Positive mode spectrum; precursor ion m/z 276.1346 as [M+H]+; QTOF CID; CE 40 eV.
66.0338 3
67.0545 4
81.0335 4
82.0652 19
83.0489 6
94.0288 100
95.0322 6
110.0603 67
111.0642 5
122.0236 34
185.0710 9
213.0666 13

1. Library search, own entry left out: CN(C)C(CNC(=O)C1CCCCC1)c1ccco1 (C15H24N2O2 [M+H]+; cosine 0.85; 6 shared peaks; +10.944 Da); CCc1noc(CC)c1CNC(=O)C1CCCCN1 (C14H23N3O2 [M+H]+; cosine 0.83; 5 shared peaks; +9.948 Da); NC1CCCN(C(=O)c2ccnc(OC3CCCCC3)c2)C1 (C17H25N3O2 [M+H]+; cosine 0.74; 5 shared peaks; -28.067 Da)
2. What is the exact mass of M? 275.1270
3. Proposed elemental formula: C14H17N3O3
4. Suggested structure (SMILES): C(=O)(NCC(c1ccco1)N(C)C)c1ncccc1O
5. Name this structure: N-[2-(dimethylamino)-2-(furan-2-yl)ethyl]-3-hydroxypyridine-2-carboxamide
